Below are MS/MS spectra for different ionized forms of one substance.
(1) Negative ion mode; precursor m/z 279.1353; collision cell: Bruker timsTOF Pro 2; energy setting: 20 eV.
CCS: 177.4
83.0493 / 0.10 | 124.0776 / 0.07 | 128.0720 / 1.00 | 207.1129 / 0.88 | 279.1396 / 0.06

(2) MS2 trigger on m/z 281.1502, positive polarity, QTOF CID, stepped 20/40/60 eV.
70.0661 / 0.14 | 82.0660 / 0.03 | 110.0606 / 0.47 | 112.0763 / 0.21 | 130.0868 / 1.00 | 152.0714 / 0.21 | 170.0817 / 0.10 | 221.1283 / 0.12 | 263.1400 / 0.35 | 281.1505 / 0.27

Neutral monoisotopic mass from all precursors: 280.1426 from 279.1353 as [M-H]-, 280.1429 from 281.1502 as [M+H]+.
1. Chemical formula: C14H20N2O4
2. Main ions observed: from the [M-H]- precursor, 128.0720 C6H10NO2-; 124.0776 C7H10NO-; 83.0493 C5H7O-
3. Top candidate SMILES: Cc1noc(C)c1CCC(=O)N(CCC(=O)O)C1CC1
